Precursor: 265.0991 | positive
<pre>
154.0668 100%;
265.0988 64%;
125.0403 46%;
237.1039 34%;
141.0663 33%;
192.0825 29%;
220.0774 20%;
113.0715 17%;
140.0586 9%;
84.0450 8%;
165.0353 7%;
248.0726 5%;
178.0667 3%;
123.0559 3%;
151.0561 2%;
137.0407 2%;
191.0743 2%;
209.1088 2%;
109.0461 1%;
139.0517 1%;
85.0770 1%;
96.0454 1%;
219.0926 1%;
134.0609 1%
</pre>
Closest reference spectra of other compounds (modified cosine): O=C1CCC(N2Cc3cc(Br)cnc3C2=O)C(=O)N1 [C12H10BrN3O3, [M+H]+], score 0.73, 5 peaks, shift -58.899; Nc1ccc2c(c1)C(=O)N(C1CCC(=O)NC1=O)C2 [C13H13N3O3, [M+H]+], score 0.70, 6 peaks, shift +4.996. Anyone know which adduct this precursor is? [M+H]+. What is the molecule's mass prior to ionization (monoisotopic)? 264.0910. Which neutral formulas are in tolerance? C13H13FN2O3 (+3.0 ppm), C11H18FO4P (-3.2 ppm), C11H15F3N2S (+3.9 ppm), C9H12N8S (+4.8 ppm), C13H16N2O2S (-5.4 ppm); 26 CHNOPSFCl formulas within 10 ppm. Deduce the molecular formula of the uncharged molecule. C13H13FN2O3. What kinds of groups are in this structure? lactam; phenol; benzene ring; piperazine; aryl fluoride. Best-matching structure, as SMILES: c1c(CC2NC(=O)C3(CC3)NC2=O)ccc(O)c1F. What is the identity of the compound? 6-[(3-fluoro-4-hydroxyphenyl)methyl]-4,7-diazaspiro[2.5]octane-5,8-dione. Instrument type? Bruker timsTOF Pro 2. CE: 20 eV. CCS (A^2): 160.5.
